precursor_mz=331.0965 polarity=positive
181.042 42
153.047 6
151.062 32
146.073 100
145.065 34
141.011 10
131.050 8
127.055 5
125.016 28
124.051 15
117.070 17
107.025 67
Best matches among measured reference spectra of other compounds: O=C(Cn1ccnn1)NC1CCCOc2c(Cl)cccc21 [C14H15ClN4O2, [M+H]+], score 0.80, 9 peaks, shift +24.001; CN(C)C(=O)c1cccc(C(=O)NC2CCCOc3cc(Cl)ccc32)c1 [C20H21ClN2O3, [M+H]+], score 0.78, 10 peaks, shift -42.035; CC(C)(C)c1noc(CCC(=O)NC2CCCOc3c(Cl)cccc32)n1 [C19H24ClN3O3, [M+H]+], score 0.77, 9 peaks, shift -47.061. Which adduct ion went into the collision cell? [M+H]+. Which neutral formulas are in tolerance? C8H17Cl2FN8O (+1.8 ppm), C16H15ClN4O2 (+2.6 ppm), C16H17F3O2S (-2.8 ppm), C10H20Cl2N4O4 (+9.3 ppm); 83 CHNOPSFCl formulas within 10 ppm. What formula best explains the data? C16H15ClN4O2. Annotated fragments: 181.042 C10H10ClO+, 153.047 C9H10Cl+, 151.062 C6H7N4O+, 145.065 C10H9O+, 141.011 C7H6ClO+, 131.050 C9H7O+, 125.016 C7H6Cl+, 117.070 C9H9+. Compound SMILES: c12ncnc(NC3CCCOc4c(Cl)cccc43)c1c(C)no2. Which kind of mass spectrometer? Bruker timsTOF Pro 2. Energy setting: 40 eV. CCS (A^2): 175.2.
